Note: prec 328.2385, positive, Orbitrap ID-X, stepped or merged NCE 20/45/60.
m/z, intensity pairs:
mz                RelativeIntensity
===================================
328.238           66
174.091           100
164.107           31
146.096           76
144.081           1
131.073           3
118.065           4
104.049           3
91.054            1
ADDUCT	[M+H]+
NEUTRAL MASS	327.2311
PRECURSOR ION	C20H30N3O+
FRAGMENTS	174.091 C11H12NO+, 164.107 C10H14NO+, 146.096 C10H12N+, 118.065 C8H8N+
FORMULA	C20H29N3O
RDBE	8
GROUPS	amide; secondary amine; aniline nitrogen; benzene ring; piperidine; pyrrolidine
SMILES	c1cc(C(=O)N2CCCC(C3CCNC3)C2)cc(N2CCCC2)c1
